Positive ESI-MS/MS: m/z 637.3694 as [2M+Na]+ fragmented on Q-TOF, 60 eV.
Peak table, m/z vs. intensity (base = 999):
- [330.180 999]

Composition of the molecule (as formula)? C16H25N3O3. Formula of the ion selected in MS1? C32H50N6NaO6+. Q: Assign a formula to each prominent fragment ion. 330.180 C16H25N3NaO3+.
